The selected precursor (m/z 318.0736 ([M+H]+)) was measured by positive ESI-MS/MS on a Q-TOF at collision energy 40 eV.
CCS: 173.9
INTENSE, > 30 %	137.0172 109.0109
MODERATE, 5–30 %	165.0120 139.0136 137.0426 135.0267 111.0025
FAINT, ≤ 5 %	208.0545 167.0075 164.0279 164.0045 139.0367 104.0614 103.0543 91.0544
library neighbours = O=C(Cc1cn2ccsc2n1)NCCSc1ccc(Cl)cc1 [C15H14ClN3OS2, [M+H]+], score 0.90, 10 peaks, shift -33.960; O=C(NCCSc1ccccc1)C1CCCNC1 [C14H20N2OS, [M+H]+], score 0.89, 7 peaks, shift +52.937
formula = C15H15N3OS2
fragments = 137.0426 C8H9S+; 137.0172 C6H5N2S+; 109.0109 C6H5S+
smiles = O=C(Cc1cn2ccsc2n1)NCCSc1ccccc1
